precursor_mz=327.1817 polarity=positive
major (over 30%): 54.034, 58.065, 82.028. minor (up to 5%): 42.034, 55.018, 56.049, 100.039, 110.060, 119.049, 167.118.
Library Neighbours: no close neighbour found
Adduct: [M+H]+
Formula: C18H22N4O2
Precursor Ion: C18H23N4O2+
Smiles: c1(CN(C)C(C)c2nnc(-c3cccc(C)c3)o2)conc1CC
Instrument: Orbitrap ID-X
Collision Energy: NCE 60%
